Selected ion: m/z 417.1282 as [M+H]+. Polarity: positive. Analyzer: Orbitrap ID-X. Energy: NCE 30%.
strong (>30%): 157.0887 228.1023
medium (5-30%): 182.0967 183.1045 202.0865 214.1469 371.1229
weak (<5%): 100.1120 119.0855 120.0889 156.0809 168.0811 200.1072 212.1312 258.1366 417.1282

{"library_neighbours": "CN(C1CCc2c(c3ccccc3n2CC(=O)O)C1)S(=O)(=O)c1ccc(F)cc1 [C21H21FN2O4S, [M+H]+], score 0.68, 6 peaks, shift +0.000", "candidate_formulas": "C15H20F4N2O7 (+0.6 ppm), C21H21FN2O4S (+0.8 ppm), C24H18ClFN4 (+1.3 ppm), C15H27Cl2FN4O2S (-1.6 ppm); 112 CHNOPSFCl formulas within 5 ppm", "formula": "C21H21FN2O4S", "fragments": "371.1229 C20H20FN2O2S+; 228.1023 C14H14NO2+; 214.1469 C14H18N2+; 182.0967 C13H12N+; 157.0887 C11H11N+", "neutral_losses": "CH2O2 (formic acid (or H2O + CO)) to 371.1229", "groups": "carboxylic acid, sulfonamide, benzene ring, indole, aryl fluoride", "smiles": "CN(C1CCc2c(CC(=O)O)c3ccccc3n2C1)S(=O)(=O)c1ccc(F)cc1"}
